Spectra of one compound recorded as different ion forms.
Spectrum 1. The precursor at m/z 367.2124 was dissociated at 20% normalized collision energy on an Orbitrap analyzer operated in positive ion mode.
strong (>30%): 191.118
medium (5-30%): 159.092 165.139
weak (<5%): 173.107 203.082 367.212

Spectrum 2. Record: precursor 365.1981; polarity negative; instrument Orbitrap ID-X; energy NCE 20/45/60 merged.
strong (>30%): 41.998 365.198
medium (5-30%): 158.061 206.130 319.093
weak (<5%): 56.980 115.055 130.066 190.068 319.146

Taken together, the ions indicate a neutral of 366.2051 from 367.2124 as [M+H]+, 366.2054 from 365.1981 as [M-H]-.
Best-fit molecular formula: C21H26N4O2. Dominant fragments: from the [M+H]+ precursor, 203.082 C11H11N2O2+, 191.118 C11H15N2O+, 165.139 C10H17N2+, 159.092 C10H11N2+. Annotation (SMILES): C1CCC(c2nn(C)cc2C(=O)NCCC2C(=O)Nc3ccccc32)CC1.
